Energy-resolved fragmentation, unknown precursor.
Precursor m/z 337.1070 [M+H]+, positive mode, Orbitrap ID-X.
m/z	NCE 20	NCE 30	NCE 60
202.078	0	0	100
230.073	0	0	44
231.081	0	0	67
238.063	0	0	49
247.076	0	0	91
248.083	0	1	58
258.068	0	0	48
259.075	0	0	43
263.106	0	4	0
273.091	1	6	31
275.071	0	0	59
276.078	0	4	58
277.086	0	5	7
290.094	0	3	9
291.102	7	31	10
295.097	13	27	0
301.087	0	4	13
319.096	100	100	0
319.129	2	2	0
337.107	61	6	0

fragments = 319.096 C20H15O4+, 301.087 C20H13O3+, 295.097 C18H15O4+, 291.102 C19H15O3+, 276.078 C18H12O3+, 275.071 C18H11O3+, 273.091 C19H13O2+, 259.075 C18H11O2+
formula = C20H16O5
np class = Polyketides / Polycyclic aromatic polyketides / Angucyclines
name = 8-O-methyltetrangomycin
smiles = COc1cccc2c1C(=O)c1ccc3c(c1C2=O)C(=O)CC(C)(O)C3
